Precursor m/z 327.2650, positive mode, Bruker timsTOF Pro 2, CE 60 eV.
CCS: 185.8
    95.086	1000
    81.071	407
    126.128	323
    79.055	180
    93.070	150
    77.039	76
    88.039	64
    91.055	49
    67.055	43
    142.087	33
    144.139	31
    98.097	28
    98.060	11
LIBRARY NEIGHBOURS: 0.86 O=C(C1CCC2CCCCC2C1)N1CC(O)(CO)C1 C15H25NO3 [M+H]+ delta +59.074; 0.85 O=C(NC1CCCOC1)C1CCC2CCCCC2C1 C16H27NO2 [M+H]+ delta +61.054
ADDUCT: [M+H]+
FORMULA: C18H34N2O3
SMILES: CC(C)OC1CCC(NC(=O)N(C)CC2CCCCC2O)CC1
